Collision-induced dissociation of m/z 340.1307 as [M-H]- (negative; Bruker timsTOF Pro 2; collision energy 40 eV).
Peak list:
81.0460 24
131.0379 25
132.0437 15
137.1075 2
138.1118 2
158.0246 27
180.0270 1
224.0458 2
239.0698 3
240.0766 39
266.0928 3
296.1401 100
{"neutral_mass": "341.1376", "formula": "C18H19N3O4", "fragments": "296.1401 C17H18N3O2-; 240.0766 C13H10N3O2-; 158.0246 C9H4NO2-; 131.0379 C8H5NO-; 81.0460 C4H5N2-", "smiles": "c12cc(NC(=O)c3cn(C(C)(C)C)nc3C)ccc1oc(C(=O)O)c2"}
